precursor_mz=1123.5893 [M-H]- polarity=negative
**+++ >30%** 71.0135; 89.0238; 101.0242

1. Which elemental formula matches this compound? C54H92O24
2. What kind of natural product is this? Terpenoids / Triterpenoids / Cucurbitane triterpenoids
3. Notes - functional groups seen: alcohol; glycoside; steroid-type tetracycle
4. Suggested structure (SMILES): CC(CCC(OC1OC(COC2OC(CO)C(O)C(O)C2O)C(O)C(O)C1OC1OC(CO)C(O)C(O)C1O)C(C)(C)O)C1CCC2(C)C3CC=C4C(CCC(OC5OC(CO)C(O)C(O)C5O)C4(C)C)C3(C)C(O)CC12C
5. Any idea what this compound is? Siamenoside I
6. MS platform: Orbitrap ID-X
7. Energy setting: merged NCE 20/45/60
